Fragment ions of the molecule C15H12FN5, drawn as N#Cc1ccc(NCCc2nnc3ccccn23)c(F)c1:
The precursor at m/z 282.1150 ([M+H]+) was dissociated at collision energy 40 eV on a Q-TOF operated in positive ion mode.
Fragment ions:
over 30%: m/z 93.045,94.053,133.064,134.072,146.072,149.052
5 to 30%: m/z 67.042,107.061
